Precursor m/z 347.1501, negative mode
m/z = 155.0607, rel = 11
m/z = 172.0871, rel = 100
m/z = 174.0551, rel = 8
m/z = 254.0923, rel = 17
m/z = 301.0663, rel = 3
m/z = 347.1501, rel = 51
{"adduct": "[M-H]-", "neutral_mass": "348.1586", "candidate_formulas": "C20H20N4O2 (-3.6 ppm), C11H22FN8O2P (-3.9 ppm), C12H21FN6O5 (+4.7 ppm); 33 CHNOPSFCl formulas within 5 ppm", "formula": "C20H20N4O2", "precursor_ion": "C20H19N4O2-", "smiles": "[nH]1c(C)c(C=NNC(=O)CCC(=O)Nc2ccccc2)c2ccccc12", "instrument": "Orbitrap ID-X", "collision_energy": "20% (normalized)"}
